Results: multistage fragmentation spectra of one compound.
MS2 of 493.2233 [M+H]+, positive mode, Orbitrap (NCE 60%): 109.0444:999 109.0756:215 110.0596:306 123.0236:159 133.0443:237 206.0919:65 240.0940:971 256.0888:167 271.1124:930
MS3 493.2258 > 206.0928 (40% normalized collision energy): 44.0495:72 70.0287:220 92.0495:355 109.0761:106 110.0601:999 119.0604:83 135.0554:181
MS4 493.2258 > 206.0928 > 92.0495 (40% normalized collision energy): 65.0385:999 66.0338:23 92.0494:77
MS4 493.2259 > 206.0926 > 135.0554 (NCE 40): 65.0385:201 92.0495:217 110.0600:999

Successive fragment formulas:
C27H30FN4O4+ -(C17H18FNO2)-> C10H12N3O2+ -(C4H6N2O2)-> C6H6N+
C27H30FN4O4+ -(C17H18FNO2)-> C10H12N3O2+ -(C3H5NO)-> C7H7N2O+
Formula: C27H29FN4O4
Smiles: COc1cc2c(cc1OC)C(c1ccc(F)cc1)N(C(=O)NC(C)C(=O)NCc1ccccn1)CC2
